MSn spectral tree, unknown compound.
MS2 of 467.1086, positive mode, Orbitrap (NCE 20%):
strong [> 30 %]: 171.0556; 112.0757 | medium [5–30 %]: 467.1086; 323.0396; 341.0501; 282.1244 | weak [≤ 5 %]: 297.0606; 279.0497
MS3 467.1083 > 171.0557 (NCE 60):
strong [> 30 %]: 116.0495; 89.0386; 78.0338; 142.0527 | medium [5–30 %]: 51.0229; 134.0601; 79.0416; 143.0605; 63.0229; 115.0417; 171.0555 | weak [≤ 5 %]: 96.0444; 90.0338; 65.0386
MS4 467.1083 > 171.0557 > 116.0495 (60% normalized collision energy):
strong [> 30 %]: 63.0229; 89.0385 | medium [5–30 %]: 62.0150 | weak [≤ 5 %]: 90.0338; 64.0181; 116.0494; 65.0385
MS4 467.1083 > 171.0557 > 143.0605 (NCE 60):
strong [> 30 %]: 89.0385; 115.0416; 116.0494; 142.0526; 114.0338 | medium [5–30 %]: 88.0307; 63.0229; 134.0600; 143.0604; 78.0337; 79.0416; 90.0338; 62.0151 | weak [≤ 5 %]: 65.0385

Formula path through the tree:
C23H24BrN4O2+ -(C13H17BrN2O)-> C10H7N2O+ -(C2HNO)-> C8H6N+
C23H24BrN4O2+ -(C13H17BrN2O)-> C10H7N2O+ -(CO)-> C9H7N2+
Q: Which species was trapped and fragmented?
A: [M+H]+
Q: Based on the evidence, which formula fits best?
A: C23H23BrN4O2
Q: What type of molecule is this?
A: N-acylpiperidines
Q: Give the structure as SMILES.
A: Cc1cc(Br)ccc1NC(=O)C1CCN(C(=O)c2cccn2-c2cccnc2)CC1
Q: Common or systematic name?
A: N-(4-BROMO-2-METHYLPHENYL)-1-[1-(PYRIDIN-3-YL)-1H-PYRROLE-2-CARBONYL]PIPERIDINE-4-CARBOXAMIDE
